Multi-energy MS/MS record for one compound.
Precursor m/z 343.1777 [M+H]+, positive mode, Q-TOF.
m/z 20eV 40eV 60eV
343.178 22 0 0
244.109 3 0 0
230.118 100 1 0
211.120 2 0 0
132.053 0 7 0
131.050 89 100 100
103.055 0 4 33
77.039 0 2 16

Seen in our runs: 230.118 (C14H16NO2+) tops the low-energy scan, 131.050 (C9H7O+) tops the high-energy scan.
Fragments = 230.118 C14H16NO2+; 131.050 C9H7O+; 103.055 C8H7+; 77.039 C6H5+
Formula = C18H22N4O3
Smiles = CCn1c(C2CC(OC)CN2Cc2coc3ccccc23)n[nH]c1=O
